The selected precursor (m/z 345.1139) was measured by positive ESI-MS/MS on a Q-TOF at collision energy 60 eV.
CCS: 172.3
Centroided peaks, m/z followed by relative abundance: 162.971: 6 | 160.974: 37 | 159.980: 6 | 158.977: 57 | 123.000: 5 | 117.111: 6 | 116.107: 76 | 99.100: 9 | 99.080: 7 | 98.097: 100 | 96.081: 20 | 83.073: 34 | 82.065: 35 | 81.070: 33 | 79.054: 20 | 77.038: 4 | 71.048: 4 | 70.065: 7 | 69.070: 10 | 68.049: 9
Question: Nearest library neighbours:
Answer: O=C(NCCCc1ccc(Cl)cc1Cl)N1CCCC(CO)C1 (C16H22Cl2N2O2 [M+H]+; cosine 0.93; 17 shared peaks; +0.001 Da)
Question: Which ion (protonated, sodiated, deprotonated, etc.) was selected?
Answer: [M+H]+
Question: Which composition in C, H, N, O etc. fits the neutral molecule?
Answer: C16H22Cl2N2O2
Question: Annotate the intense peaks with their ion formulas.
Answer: 158.977 C7H5Cl2+; 116.107 C6H14NO+; 98.097 C6H12N+; 96.081 C6H10N+; 83.073 C5H9N+; 82.065 C5H8N+; 81.070 C6H9+; 79.054 C6H7+
Question: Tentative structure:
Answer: CC1CCN(C(=O)NCCCc2ccc(Cl)cc2Cl)C1CO
Question: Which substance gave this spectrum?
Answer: N-[3-(2,4-dichlorophenyl)propyl]-2-(hydroxymethyl)-3-methylpyrrolidine-1-carboxamide
